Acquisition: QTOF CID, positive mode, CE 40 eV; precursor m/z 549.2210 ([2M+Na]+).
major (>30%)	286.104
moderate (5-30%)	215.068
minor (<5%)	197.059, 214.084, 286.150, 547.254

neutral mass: 263.1158
formula: C14H17NO4
fragments: 286.104 C14H17NNaO4+, 214.084 C11H13NNaO2+, 197.059 C13H9O2+
smiles: c1(C2CC2C(=O)NC(C)C(=O)O)ccccc1OC
name: (2R)-2-{[2-(2-methoxyphenyl)cyclopropyl]formamido}propanoic acid
